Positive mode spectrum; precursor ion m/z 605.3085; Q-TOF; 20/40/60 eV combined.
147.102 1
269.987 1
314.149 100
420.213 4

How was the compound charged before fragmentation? [2M+Na]+
Chemical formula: C15H21N3O3
Give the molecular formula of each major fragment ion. 314.149 C15H21N3NaO3+
Molecular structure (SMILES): CCOc1ncccc1NC(=O)CN1CCCCCC1=O
